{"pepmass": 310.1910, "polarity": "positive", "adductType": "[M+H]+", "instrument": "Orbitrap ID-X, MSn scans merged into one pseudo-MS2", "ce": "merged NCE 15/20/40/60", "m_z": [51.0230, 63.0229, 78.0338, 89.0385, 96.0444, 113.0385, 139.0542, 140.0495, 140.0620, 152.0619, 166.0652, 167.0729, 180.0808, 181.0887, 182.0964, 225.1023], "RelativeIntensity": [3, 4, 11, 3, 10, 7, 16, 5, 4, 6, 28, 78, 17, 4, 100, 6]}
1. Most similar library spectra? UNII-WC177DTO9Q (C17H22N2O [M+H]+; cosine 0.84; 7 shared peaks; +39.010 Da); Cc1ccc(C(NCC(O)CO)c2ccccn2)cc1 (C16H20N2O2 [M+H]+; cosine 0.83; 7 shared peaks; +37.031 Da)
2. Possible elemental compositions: C11H27N5O3S (+0.8 ppm), C19H23N3O (-1.3 ppm), C11H25ClFN7 (-2.2 ppm), C14H23F4N3 (+3.0 ppm); 7 CHNOPSFCl formulas within 5 ppm
3. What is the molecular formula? C19H23N3O
4. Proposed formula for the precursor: C19H24N3O+
5. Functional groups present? urea, benzene ring, pyridine, piperidine
6. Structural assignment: O=C(NC(Cc1ccccn1)c1ccccc1)N1CCCCC1
